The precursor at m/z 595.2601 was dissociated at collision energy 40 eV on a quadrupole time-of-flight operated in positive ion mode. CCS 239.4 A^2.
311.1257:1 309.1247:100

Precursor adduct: [2M+Na]+. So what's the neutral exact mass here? 286.1351. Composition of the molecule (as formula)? C13H22N2O3S.
